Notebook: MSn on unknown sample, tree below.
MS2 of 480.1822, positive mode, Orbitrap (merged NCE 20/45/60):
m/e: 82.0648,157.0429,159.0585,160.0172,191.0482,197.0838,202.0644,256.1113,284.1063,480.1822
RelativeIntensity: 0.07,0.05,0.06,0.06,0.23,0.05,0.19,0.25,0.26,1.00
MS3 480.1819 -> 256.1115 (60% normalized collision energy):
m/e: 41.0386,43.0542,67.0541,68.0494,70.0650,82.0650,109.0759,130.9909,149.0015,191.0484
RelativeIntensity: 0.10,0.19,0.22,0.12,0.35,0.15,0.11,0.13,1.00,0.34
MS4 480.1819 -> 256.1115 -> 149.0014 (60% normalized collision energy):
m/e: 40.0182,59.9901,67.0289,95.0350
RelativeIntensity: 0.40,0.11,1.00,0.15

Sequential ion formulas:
C22H31ClN5O3S+ -(C11H13ClN2O)-> C11H18N3O2S+
{"adduct": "[M+H]+", "formula": "C22H30ClN5O3S", "smiles": "CC(C)n1cnc(S(=O)(=O)N2CCC(C(=O)N3CCN(c4cccc(Cl)c4)CC3)CC2)c1", "name": "1-(3-CHLOROPHENYL)-4-(1-{[1-(PROPAN-2-YL)-1H-IMIDAZOL-4-YL]SULFONYL}PIPERIDINE-4-CARBONYL)PIPERAZINE"}
